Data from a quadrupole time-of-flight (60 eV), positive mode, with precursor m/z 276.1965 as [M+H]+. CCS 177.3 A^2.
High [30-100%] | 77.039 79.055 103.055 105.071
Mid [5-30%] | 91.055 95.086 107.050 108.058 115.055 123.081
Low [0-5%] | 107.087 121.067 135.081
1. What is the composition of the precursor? C17H26NO2+
2. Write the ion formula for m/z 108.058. C7H8O+
3. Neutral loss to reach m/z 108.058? C10H18NO
4. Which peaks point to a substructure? 77.039 = phenyl
5. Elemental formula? C17H25NO2
6. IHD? 6
7. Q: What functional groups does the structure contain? amide; benzene ring
8. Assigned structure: Cc1cc(C)cc(OCC(=O)NC2CCCCCC2)c1
